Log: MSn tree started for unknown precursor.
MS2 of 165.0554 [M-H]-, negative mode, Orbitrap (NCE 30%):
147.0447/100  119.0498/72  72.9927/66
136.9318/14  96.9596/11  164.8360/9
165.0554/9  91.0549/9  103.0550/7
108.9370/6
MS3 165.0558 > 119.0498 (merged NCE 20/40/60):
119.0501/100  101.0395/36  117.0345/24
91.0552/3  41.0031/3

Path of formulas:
C9H9O3- -(CH2O2)-> C8H7O-
FORMULA: C9H10O3
SMILES: O=C(O)C(O)Cc1ccccc1
NAME: DL-3-Phenyllactic acid
